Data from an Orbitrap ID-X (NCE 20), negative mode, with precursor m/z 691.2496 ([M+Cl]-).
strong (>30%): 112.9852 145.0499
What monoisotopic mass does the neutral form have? 656.2793
Formula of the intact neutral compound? C30H44N2O14
Best-matching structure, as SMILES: O=C(OCOC(=O)C1CCCN1C(=O)CCCCC(=O)N1CCCC1C(=O)OCOC(=O)OC1CCOCC1)OC1CCOCC1
What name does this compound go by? amyloid P-IN-1
